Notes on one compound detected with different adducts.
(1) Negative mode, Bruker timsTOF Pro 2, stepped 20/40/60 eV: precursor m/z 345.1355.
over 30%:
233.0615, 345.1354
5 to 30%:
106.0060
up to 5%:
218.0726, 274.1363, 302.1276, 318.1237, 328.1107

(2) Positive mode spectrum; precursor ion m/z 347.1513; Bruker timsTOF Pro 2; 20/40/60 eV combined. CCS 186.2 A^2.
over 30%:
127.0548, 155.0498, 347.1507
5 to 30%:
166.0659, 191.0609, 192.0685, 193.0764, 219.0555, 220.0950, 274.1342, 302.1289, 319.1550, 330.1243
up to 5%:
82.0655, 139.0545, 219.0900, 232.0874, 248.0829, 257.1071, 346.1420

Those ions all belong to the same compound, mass 346.1428 from 345.1355 as [M-H]-, 346.1440 from 347.1513 as [M+H]+.
FORMULA: C20H18N4O2
FRAGMENTS: from the [M-H]- precursor, 328.1107 C20H14N3O2-; 318.1237 C19H16N3O2-; 106.0060 C4N3O-
SMILES: N#Cc1nc(-c2cccc3ccccc23)oc1N1CCC(C(N)=O)CC1
